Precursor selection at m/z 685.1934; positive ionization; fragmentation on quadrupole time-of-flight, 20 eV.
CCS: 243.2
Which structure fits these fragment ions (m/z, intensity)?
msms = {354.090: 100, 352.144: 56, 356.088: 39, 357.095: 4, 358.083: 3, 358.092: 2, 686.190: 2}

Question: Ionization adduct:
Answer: [2M+Na]+
Question: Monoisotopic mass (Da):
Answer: 331.1009
Question: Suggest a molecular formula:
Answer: C15H22ClNO3S
Question: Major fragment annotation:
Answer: 354.090 C15H22ClNNaO3S+
